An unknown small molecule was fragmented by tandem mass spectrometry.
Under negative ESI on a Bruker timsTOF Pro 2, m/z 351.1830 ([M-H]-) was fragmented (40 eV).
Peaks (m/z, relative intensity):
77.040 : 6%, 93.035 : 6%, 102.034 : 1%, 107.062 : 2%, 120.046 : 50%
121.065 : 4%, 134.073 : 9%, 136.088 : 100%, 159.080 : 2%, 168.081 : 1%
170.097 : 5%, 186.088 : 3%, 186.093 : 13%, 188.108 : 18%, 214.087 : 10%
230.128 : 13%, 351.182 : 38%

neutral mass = 352.1899
precursor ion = C20H23N4O2-
fragments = 188.108 C12H14NO-; 136.088 C7H10N3-; 120.046 C7H6NO-
formula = C20H24N4O2
rdbe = 11
groups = amide, benzene ring, piperidine, pyrazole
smiles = c1cccc(C(=O)N2CCC(C(=O)Nc3c4c(nn3C)CCC4)CC2)c1
